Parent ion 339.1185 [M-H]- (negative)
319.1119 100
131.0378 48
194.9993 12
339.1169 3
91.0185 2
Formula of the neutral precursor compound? C16H21FN2O3S. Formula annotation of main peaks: 319.1119 C16H19N2O3S-; 194.9993 C8H5NO3S-; 131.0378 C8H5NO-. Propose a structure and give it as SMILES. CC(=O)Nc1cc(S(=O)(=O)N2CCC3CCCCC32)ccc1F. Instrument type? Bruker timsTOF Pro 2. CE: stepped 20/40/60 eV. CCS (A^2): 185.1.
